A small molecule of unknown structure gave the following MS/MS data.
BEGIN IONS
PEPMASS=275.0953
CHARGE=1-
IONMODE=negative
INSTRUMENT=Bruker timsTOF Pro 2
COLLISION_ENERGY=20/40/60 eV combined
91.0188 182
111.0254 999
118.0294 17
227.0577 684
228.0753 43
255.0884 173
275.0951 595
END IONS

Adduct [M-H]- -> M = 275.0953 + 1.0073 = 276.1026 Da
Accurate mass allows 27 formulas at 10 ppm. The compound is C13H13FN4O2 (+1.2 ppm, 9 rings plus double bonds).
Here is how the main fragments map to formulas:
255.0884 C13H11N4O2-, loss of hydrogen fluoride (FH)
227.0577 C11H7N4O2-, loss of C2H5F
111.0254 C6H4FO-, loss of C7H8N4O
91.0188 C6H3O-, loss of C7H9FN4O
Product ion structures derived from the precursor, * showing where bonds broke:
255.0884 *c1cccc(O)c1C(=O)Nc1nnc2n1CCCC2
111.0254 *c1c(O)cccc1F
91.0188 *c1cccc(O)c1*
In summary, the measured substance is C(=O)(Nc1nnc2n1CCCC2)c1c(O)cccc1F, of composition C13H13FN4O2.
